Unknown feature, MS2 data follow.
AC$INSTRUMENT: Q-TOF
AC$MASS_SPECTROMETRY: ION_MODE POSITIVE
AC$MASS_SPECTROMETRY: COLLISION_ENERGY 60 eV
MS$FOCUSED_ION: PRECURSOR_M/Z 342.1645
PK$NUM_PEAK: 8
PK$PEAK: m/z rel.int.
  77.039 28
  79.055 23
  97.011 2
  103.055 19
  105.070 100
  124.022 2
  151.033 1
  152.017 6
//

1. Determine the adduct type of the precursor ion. [M+H]+
2. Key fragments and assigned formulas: 152.017 C7H6NOS+, 105.070 C8H9+, 103.055 C8H7+, 79.055 C6H7+, 77.039 C6H5+
3. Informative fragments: 77.039 = phenyl
4. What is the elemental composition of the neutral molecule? C19H23N3OS
5. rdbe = 10
6. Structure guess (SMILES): Cc1ccccc1CN1CCN(C(=O)c2csc(C3CC3)n2)CC1
7. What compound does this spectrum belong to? 1-(2-cyclopropyl-1,3-thiazole-4-carbonyl)-4-[(2-methylphenyl)methyl]piperazine
